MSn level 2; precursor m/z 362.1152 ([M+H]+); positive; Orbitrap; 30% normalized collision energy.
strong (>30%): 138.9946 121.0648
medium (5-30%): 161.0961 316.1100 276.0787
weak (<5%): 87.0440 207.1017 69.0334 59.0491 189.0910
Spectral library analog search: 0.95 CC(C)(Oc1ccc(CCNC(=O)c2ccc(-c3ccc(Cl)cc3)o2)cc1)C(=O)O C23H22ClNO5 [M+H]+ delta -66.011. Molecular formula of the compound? C19H20ClNO4. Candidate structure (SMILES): CC(C)(Oc1ccc(CCNC(=O)c2ccc(Cl)cc2)cc1)C(=O)O. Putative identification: bezafibrate.
